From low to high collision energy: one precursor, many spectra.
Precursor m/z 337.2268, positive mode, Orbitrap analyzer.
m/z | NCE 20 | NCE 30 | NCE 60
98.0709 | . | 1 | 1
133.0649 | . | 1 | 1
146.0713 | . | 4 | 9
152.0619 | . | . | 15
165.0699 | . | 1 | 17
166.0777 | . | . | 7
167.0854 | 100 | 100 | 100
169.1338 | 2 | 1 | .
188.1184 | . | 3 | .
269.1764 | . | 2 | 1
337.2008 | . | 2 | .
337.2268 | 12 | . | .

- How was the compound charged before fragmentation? [M+H]+
- Provide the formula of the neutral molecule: C22H28N2O
- Any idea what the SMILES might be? CC(C)(C)NC(=O)C1CCN(C(c2ccccc2)c2ccccc2)C1
